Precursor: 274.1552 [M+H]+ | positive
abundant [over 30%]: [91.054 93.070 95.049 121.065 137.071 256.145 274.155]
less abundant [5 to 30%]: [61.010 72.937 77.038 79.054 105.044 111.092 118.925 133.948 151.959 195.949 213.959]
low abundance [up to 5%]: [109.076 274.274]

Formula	C15H19N3O2
Precursor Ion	C15H20N3O2+
Diagnostic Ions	91.054 = benzyl/tropylium; 77.038 = phenyl
Smiles	c1cc(CO)ccc1CNC(=O)c1cn(C)nc1CC
Instrument	Orbitrap ID-X
Collision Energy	stepped or merged NCE 15/20/60
